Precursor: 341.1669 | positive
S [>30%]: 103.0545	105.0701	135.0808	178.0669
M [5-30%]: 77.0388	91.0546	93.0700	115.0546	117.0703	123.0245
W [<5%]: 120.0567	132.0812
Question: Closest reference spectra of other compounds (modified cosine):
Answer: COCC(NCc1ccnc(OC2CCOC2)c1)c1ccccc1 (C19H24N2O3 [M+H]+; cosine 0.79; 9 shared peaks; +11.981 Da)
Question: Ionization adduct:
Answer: [M+H]+
Question: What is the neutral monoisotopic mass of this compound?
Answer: 340.1587
Question: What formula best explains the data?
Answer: C20H21FN2O2
Question: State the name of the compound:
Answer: {2-[2-(4-fluorophenyl)-1,3-oxazol-4-yl]ethyl}(2-methoxy-1-phenylethyl)amine
Question: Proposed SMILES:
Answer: COCC(NCCc1coc(-c2ccc(F)cc2)n1)c1ccccc1
Question: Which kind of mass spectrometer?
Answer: Bruker timsTOF Pro 2
Question: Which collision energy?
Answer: 40 eV
Question: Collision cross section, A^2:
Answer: 179.0
